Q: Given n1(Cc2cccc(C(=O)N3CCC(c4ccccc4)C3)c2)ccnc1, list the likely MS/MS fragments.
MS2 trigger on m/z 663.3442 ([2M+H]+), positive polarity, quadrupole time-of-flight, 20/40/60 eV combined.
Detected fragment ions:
mass;height;assignment
119.0500;18;C8H7O+
185.0718;3;C11H9N2O+
264.1395;3;C18H18NO+
332.1768;100;C21H22N3O+
CCS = 257.9
